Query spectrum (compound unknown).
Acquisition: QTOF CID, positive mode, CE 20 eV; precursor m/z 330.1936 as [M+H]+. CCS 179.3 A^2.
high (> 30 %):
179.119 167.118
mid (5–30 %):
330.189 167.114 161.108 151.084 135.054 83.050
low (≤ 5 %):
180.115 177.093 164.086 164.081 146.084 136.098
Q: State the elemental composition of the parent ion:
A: C17H24N5O2+
Q: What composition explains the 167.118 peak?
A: C9H15N2O+
Q: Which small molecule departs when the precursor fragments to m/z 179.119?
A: C7H9N3O
Q: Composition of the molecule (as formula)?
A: C17H23N5O2
Q: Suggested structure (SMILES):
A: CCn1cc(C2OCCC2CNC(=O)c2cnc(C)nc2C)cn1
Q: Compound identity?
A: rac-N-{[(2R,3S)-2-(1-ethyl-1H-pyrazol-4-yl)oxolan-3-yl]methyl}-2,4-dimethylpyrimidine-5-carboxamide
